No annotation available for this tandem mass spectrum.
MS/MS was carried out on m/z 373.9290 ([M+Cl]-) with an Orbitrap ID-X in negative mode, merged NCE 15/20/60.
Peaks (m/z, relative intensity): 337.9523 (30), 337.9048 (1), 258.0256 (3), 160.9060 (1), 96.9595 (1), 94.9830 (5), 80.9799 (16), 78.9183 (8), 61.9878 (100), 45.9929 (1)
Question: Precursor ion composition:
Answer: C10H14BrClNO3S2-
Question: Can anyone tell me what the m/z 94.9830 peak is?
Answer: C4HNS-
Question: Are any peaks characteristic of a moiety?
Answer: 78.9183 = bromide
Question: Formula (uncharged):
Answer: C10H14BrNO3S2
Question: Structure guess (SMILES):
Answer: O=S(=O)(NCC1CCOCC1)c1ccc(Br)s1
